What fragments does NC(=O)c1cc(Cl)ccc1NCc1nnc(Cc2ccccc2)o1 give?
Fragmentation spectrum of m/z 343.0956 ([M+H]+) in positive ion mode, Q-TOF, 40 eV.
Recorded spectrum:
High, >30% | 166.006
Mid, 5-30% | 91.055 / 298.075 / 153.022 / 181.017 / 138.011
Low, <5% | 111.000 / 161.071 / 183.033 / 163.990
CCS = 181.9
